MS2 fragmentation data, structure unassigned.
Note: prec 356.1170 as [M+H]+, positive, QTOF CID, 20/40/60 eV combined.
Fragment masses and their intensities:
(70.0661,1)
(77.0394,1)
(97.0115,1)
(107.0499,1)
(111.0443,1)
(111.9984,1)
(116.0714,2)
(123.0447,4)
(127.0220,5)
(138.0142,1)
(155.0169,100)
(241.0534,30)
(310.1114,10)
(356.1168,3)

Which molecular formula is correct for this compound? C16H21NO6S
Give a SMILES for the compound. COc1ccc(S(=O)(=O)CC(C)C(=O)N2CCCC2C(=O)O)cc1
What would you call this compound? (2R)-1-[3-(4-methoxybenzenesulfonyl)-2-methylpropanoyl]pyrrolidine-2-carboxylic acid
